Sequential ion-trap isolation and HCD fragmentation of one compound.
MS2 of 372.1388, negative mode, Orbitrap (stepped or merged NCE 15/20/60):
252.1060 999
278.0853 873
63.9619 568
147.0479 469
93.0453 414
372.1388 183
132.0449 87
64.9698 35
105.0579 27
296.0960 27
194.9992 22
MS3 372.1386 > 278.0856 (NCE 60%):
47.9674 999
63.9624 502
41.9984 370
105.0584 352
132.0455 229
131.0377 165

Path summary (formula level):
C19H22N3O3S- -(C5H6N2)-> C14H16NO3S-
Question: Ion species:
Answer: [M-H]-
Question: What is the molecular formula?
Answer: C19H23N3O3S
Question: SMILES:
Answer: O=C(Nc1cccnc1)Nc1cccc(CS(=O)(=O)C2CCCCC2)c1
